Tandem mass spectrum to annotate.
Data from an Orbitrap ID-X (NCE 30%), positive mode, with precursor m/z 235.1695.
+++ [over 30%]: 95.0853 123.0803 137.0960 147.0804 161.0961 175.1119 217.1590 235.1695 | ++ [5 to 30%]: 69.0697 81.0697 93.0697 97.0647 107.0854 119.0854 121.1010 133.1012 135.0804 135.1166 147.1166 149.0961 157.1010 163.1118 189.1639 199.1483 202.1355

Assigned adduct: [M+H]+. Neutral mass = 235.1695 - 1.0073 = 234.1622 Da.
How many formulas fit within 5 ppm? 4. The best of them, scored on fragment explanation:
C15H22O2 +1.0 ppm, 96%
C8H22N6S -1.9 ppm, 20%
C10H23ClN4 +4.7 ppm, 28%
The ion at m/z 123.0803 discriminates the candidates: C15H22O2 gives C8H11O+, while C10H23ClN4 offers no subformula.
C15H22O2 was retained as the molecular formula: +1.0 ppm, RDBE 5, best fragment agreement.
Explaining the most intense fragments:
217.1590 C15H21O+, loss of water (H2O)
175.1119 C12H15O+, loss of C3H8O
161.0961 C11H13O+, loss of C4H10O
147.0804 C10H11O+, loss of C5H12O
137.0960 C9H13O+, loss of C6H10O
123.0803 C8H11O+, loss of C7H12O
95.0853 C7H11+, loss of C8H12O2
Structural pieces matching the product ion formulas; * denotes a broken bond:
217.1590 *C(=O)C1=CC2CC(C)(C)CC23C(C)CCC13
Compound: (1s,3as,5ar,8as)-1,7,7-Trimethyl-1,2,3,3a,5a,6,7,8-Octahydrocyclopenta[c]pentalene-4-Carboxylic Acid. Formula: C15H22O2. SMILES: C1C(C)(C)CC2C=C(C(=O)O)C3CCC(C)C123.
WARNING: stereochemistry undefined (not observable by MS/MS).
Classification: Lipids and lipid-like molecules > Prenol lipids > Sesquiterpenoids
